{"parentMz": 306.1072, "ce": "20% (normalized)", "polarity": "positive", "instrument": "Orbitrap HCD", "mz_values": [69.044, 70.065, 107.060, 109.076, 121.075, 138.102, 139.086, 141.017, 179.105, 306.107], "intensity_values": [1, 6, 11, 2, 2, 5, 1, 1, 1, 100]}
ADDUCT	[M+H]+
FORMULA	C15H16FN3OS
FRAGMENTS	138.102 C7H12N3+, 107.060 C6H7N2+, 70.065 C4H8N+
GROUPS	amide, thioether, benzene ring, imidazole, aryl fluoride
SMILES	O=C(CSc1ccc(F)cc1)N1CC(Cn2ccnc2)C1
